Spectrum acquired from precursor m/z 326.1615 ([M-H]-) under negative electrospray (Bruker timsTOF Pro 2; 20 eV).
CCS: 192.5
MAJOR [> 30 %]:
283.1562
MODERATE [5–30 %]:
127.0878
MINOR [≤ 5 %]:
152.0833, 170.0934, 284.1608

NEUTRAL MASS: 327.1695
FORMULA: C17H21N5O2
FRAGMENTS: 283.1562 C16H19N4O-, 127.0878 C6H11N2O-
SMILES: CN(Cc1cc(-c2ccccc2)[nH]n1)C(=O)C1CCCN1C(N)=O
NAME: (2S)-N2-methyl-N2-[(5-phenyl-1H-pyrazol-3-yl)methyl]pyrrolidine-1,2-dicarboxamide
